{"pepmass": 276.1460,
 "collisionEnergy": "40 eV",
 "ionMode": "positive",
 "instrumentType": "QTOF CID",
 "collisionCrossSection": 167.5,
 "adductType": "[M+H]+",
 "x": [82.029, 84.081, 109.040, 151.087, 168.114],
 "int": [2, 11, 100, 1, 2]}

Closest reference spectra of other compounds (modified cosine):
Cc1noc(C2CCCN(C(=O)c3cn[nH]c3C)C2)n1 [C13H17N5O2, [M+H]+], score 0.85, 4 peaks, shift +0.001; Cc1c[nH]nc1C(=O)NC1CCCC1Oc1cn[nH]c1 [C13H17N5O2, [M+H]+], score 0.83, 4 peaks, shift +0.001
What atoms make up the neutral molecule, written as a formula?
C13H17N5O2
Present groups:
amide; pyrazole
Which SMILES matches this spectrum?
Cc1[nH]ncc1C(=O)NC1CCCC1Oc1cn[nH]c1
